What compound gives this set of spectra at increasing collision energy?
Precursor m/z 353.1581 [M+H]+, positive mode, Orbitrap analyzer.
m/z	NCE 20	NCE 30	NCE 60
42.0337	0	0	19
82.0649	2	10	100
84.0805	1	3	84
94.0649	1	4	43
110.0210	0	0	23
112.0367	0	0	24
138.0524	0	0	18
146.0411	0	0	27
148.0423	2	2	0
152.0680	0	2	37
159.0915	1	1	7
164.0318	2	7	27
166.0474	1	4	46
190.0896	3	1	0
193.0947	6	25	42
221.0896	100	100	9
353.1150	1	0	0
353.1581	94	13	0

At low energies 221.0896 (C9H12F3N2O+) dominates the spectrum; 82.0649 (C5H8N+) does so at high energies.
formula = C17H19F3N4O
smiles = Cc1nc2ccccc2n1C1CN(C2CCN(CC(F)(F)F)C2=O)C1
